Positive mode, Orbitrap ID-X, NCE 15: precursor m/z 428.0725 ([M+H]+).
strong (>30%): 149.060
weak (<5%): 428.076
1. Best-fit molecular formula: C20H17N3O4S2
2. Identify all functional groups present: aniline nitrogen; sulfonamide; benzene ring; thiophene
3. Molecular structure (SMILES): CCOc1ccc(-c2nc(-c3ccc(NS(=O)(=O)c4cccs4)cc3)no2)cc1
